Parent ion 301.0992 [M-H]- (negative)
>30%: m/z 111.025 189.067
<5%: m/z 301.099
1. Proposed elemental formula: C16H15FN2O3
2. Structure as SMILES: Fc1cccc(OC2CCN(C(=O)c3cccnc3O)C2)c1
3. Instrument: Bruker timsTOF Pro 2
4. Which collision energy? 20 eV
5. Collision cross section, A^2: 257.3
